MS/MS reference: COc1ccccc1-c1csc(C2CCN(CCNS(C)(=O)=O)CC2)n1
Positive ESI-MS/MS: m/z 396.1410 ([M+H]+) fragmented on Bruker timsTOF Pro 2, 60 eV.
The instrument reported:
96.0815,"37" C6H10N+
150.0147,"38"
165.0297,"33"
203.0859,"30"
204.0482,"28" C11H10NOS+
228.0490,"88" C13H10NOS+
242.0647,"100" C14H12NOS+
244.0796,"38" C14H14NOS+
